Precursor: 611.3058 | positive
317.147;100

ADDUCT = [2M+Na]+
FORMULA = C15H22N2O4
INSTRUMENT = Bruker timsTOF Pro 2
COLLISION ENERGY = 40 eV
CCS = 259.6
